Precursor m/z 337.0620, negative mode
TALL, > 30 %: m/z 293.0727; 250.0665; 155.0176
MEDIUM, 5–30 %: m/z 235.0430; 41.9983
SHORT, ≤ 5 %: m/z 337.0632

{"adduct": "[M-H]-", "candidate_formulas": "C10H15FN4O6S (-1.1 ppm), C15H24Cl2S2 (-1.1 ppm), C13H14N4O5S (+2.3 ppm), C11H16F2N4O2S2 (+3.0 ppm), C7H12F5N6O2P (+3.9 ppm); 58 CHNOPSFCl formulas within 5 ppm", "formula": "C13H14N4O5S", "diagnostic_ions": "41.9983 = cyanate", "smiles": "Cc1cc(S(=O)(=O)Nc2cnn(CC(N)=O)c2)ccc1C(=O)O", "instrument": "Orbitrap ID-X", "collision_energy": "NCE 30%"}
